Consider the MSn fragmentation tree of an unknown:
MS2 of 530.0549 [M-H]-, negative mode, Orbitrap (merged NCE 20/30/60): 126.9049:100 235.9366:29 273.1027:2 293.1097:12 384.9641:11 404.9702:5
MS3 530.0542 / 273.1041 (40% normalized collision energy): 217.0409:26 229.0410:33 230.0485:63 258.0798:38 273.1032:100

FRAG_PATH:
C21H20F3IN3O2-, minus C6H6F2IN gives C15H14FN2O2-
Q: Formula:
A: C21H21F3IN3O2
Q: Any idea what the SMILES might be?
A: O=C(c1ccc(F)c(F)c1Nc1ccc(I)cc1F)N1CC(O)(C2CCCCN2)C1
Q: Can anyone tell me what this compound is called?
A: Cobimetinib
